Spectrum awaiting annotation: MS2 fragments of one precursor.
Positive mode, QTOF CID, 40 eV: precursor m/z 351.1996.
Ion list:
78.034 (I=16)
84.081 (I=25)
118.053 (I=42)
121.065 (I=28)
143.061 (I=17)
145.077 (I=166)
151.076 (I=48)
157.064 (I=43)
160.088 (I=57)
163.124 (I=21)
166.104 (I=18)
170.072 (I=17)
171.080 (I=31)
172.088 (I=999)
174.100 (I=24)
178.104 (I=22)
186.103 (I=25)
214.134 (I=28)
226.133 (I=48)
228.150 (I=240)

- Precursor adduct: [M+H]+
- Best-fit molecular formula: C18H24F2N4O
- Elucidated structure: C(CN1Cc2cnn(-c3ccccn3)c2CC(C)(C)C1)OCC(F)F
- Exam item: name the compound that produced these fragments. 2-{5-[2-(2,2-difluoroethoxy)ethyl]-7,7-dimethyl-1H,4H,5H,6H,7H,8H-pyrazolo[4,3-c]azepin-1-yl}pyridine
